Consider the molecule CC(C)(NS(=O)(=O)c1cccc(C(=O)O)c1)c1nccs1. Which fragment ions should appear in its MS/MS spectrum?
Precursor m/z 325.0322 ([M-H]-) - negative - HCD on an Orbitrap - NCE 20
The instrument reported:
BIG PEAKS (over 30%): 325.033,281.043,156.013,205.011,240.034
MID-SIZE PEAKS (5 to 30%): 232.032,83.992
SMALL PEAKS (up to 5%): 217.081,247.055
